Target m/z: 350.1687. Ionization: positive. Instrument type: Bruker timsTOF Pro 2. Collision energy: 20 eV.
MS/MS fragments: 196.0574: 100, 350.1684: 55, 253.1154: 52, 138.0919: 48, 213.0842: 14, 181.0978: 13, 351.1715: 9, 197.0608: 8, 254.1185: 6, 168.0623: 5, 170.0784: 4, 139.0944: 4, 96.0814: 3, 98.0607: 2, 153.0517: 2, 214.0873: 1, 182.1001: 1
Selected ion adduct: [M+H]+. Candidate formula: C18H21F2N3O2. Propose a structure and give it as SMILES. CCC(NC(=O)N1CCc2c(F)ccc(F)c2C1)c1c(C)noc1C.
